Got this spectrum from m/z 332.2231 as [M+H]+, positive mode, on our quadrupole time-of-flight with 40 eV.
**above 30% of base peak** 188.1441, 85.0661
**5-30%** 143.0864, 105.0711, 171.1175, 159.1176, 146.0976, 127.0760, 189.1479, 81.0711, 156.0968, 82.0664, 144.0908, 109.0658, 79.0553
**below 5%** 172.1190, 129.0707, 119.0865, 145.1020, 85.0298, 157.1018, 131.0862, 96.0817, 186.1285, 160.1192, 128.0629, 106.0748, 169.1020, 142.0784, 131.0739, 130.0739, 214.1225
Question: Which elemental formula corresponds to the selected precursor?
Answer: C20H30NO3+
Question: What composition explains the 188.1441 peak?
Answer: C13H18N+
Question: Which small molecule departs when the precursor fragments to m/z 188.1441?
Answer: C7H12O3
Question: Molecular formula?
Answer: C20H29NO3
Question: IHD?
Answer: 7
Question: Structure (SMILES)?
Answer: Cc1ccc(CC2(O)CCN(C(=O)CC3CCCCO3)CC2)cc1
